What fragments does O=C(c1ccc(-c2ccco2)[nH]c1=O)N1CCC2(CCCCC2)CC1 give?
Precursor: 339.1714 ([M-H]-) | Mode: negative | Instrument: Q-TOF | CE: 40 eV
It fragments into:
INTENSE (> 30 %): 158.0250,186.0194,339.1729 | MODERATE (5–30 %): 114.0348,311.1768 | FAINT (≤ 5 %): 130.0292,132.0463,142.0293,160.0411,321.1587
Collision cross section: 192.0
